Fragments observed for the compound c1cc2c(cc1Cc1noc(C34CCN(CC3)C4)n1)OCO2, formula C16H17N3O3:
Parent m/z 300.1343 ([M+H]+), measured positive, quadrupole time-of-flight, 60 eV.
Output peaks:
mz: 77.038; ab: 62 | mz: 79.054; ab: 19 | mz: 105.034; ab: 27 | mz: 135.044; ab: 100
